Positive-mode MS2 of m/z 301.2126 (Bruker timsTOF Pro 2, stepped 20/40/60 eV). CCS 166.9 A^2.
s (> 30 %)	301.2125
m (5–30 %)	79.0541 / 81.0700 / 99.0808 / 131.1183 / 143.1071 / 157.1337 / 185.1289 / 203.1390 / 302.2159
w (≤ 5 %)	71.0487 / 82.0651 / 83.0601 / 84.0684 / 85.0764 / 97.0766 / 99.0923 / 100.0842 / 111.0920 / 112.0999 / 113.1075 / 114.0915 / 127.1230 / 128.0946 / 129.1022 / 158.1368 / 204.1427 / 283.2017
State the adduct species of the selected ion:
[M+H]+
Neutral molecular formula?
C15H28N2O4
Enter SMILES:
CC(OCC1CCCCO1)C(=O)N1CCNC(CCO)C1
